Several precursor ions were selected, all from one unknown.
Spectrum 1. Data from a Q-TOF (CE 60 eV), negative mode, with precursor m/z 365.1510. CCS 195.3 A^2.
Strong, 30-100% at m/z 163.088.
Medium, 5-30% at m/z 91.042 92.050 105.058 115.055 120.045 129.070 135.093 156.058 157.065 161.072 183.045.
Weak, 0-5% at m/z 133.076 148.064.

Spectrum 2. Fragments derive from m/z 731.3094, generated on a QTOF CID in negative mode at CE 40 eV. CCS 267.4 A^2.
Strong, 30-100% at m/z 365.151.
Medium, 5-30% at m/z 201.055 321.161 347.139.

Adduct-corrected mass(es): 366.1583 from 365.1510 as [M-H]-, 366.1583 from 731.3094 as [2M-H]-.
FORMULA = C21H22N2O4
FRAGMENTS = from the [2M-H]- precursor, 365.151 C21H21N2O4-, 347.139 C21H19N2O3-, 321.161 C20H21N2O2-, 201.055 C12H9O3-
NAME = 2-({[3-(dimethylcarbamoyl)phenyl]carbamoyl}methyl)-2,3-dihydro-1H-indene-2-carboxylic acid
SMILES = CN(C)C(=O)c1cccc(NC(=O)CC2(C(=O)O)Cc3ccccc3C2)c1
